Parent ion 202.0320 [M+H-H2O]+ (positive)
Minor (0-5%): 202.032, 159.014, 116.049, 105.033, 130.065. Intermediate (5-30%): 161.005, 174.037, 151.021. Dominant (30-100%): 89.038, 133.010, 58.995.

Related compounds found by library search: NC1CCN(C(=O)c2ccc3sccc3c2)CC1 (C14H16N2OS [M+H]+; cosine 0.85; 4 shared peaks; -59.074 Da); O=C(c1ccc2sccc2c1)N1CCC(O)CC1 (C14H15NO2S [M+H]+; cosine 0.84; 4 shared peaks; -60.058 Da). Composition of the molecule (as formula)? C11H9NO2S. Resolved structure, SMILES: Cc1nc(C(=O)O)c(-c2ccccc2)s1. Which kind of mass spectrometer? Orbitrap ID-X. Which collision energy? merged NCE 20/45/60.
